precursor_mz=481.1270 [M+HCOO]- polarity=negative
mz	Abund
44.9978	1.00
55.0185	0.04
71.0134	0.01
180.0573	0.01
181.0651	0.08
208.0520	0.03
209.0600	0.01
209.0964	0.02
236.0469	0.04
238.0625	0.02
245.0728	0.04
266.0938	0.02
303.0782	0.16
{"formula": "C22H25ClO7", "class": "Diphenylmethanes", "groups": "alcohol; benzene ring; aryl chloride", "name": "Ertugliflozin", "smiles": "CCOc1ccc(Cc2cc(C34OCC(CO)(O3)C(O)C(O)C4O)ccc2Cl)cc1", "instrument": "Orbitrap ID-X", "collision_energy": "60% (normalized)"}
